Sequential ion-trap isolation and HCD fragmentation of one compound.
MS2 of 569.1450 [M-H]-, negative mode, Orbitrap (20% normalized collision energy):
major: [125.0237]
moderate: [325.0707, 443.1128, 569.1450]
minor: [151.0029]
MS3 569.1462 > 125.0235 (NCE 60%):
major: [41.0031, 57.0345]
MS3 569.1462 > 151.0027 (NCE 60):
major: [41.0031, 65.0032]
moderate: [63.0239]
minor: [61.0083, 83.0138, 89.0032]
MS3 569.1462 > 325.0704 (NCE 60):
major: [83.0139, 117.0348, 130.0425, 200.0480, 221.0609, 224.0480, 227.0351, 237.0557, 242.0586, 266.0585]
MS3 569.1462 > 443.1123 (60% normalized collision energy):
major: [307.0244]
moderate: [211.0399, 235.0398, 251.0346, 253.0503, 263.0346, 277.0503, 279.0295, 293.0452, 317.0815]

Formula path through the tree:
C32H25O10- -(C26H20O7)-> C6H5O3-
C32H25O10- -(C25H22O6)-> C7H3O4-
C32H25O10- -(C14H12O4)-> C18H13O6-
C32H25O10- -(C6H6O3)-> C26H19O7-
{"formula": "C32H26O10", "name": "(-)-CHAMAEJASMENIN B", "smiles": "COc1ccc(C2Oc3cc(O)cc(O)c3C(=O)C2C2C(=O)c3c(O)cc(O)cc3OC2c2ccc(OC)cc2)cc1"}
